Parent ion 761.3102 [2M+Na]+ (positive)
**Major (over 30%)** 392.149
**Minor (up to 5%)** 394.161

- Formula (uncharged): C19H20FN5O2
- Assign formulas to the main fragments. 392.149 C19H20FN5NaO2+
- Instrument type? Bruker timsTOF Pro 2
- Which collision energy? 60 eV
- Collision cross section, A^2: 262.2
